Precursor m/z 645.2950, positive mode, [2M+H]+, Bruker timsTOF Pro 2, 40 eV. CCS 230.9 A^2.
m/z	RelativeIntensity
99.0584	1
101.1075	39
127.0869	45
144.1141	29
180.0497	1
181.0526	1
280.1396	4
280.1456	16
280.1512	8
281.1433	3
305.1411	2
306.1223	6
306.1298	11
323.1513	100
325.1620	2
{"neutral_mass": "322.1441", "formula": "C15H19FN4O3", "fragments": "323.1513 C15H20FN4O3+, 280.1456 C14H19FN3O2+, 144.1141 C6H14N3O+, 127.0869 C6H11N2O+, 101.1075 C5H13N2+", "smiles": "NC(=O)N1CCCN(C(=O)CNC(=O)c2cccc(F)c2)CC1"}
